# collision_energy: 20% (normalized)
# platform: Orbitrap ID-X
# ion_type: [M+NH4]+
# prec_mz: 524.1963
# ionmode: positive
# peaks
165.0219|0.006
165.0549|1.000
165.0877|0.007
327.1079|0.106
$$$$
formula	C21H30O14
fragments	327.1079 C15H19O8+; 165.0549 C9H9O3+
class	Carbohydrates and carbohydrate conjugates
groups	ester, phenol, alcohol, methoxy, benzene ring
smiles	COc1cc(O)cc(C)c1C(=O)OC1C(CO)OC(OC2C(O)C(O)C(O)C(O)C2O)C(O)C1O
